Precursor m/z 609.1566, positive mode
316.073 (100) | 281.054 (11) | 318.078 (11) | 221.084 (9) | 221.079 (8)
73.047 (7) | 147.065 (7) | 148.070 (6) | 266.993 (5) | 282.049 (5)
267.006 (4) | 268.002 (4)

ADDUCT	[2M+Na]+
NEUTRAL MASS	293.0834
FORMULA	C13H15N3O3S
FRAGMENTS	316.073 C13H15N3NaO3S+
GROUPS	amide; sulfone; benzene ring; pyrazole
SMILES	c1c(C(=O)N(C)C)cnn1-c1ccccc1S(C)(=O)=O
INSTRUMENT	Bruker timsTOF Pro 2
COLLISION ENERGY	60 eV
CCS	228.6
